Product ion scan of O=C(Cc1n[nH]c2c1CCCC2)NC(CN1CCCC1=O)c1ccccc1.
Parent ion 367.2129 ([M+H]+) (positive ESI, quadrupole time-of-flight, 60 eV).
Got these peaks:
strong (>30%): 120.081 [C8H10N+] 135.092 [C8H11N2+] 188.107 [C12H14NO+]
medium (5-30%): 69.034 [C4H5O+] 91.055 [C7H7+] 103.055 [C8H7+] 105.070 [C8H9+] 107.061 [C6H7N2+] 132.081 [C9H10N+] 160.112 [C11H14N+] 163.087 [C9H11N2O+] 170.097 [C12H12N+]
CCS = 193.6
